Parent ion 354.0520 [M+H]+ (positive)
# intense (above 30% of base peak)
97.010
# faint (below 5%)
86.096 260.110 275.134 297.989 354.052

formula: C16H20BrNOS
smiles: CC(C)(C)NCc1cc(Br)ccc1OCc1cccs1
instrument: Orbitrap ID-X
collision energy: NCE 20
